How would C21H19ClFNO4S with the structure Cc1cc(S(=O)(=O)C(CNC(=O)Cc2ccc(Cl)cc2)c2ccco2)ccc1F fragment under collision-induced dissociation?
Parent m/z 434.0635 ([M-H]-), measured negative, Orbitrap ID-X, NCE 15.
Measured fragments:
253.033[100%] | 173.007[91%] | 168.021[34%] | 41.998[26%]
